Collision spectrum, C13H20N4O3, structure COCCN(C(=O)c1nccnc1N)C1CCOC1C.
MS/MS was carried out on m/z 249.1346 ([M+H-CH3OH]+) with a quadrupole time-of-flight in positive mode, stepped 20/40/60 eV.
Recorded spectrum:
```
67.029 ; intensité 39
81.045 ; intensité 40 = C4H5N2+
85.067 ; intensité 39
94.041 ; intensité 288 = C4H4N3+
121.050 ; intensité 26 = C5H5N4+
165.078 ; intensité 691 = C7H9N4O+
249.135 ; intensité 1000 = C12H17N4O2+
```
